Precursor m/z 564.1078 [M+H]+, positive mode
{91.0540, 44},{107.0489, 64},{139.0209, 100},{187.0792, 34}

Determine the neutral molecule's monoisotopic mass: 563.1001
State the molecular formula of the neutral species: C25H20F7NO4S
Which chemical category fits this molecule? Biphenyls and derivatives
Proposed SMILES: CCS(=O)(=O)c1ccc(CC(=O)Nc2ccc(-c3ccc(C(O)(C(F)(F)F)C(F)(F)F)cc3F)cc2)cc1
Which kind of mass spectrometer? Orbitrap ID-X
Which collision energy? 45% (normalized)
